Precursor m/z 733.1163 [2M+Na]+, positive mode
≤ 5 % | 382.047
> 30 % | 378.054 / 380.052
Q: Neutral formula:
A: C16H18ClNO4S
Q: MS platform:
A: Bruker timsTOF Pro 2
Q: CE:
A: 40 eV
Q: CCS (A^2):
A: 253.3
